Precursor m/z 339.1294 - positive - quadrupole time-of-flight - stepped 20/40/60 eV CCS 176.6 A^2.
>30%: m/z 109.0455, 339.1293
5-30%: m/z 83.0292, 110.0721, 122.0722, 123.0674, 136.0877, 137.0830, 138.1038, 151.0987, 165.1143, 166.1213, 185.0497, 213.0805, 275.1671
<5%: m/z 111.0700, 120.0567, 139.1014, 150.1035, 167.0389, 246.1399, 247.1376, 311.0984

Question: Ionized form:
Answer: [M+H]+
Question: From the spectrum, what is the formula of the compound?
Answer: C15H19FN4O2S
Question: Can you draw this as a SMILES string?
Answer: O=S(=O)(Cc1ccc(F)cc1)NCc1nnc(C2CCC2)n1C
